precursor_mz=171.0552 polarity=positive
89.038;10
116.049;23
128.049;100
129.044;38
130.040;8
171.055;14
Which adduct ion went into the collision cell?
[M+H-H2O]+
Formula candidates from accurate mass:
C10H8N2O2 (-0.5 ppm), C7H12ClF3 (+2.8 ppm), C5H9ClN6 (+4.1 ppm)
Candidate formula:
C10H8N2O2
Product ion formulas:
128.049 C9H6N+
Structure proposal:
Nc1c(C(=O)O)cnc2ccccc12
Instrument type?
Orbitrap ID-X
CE:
NCE 45%
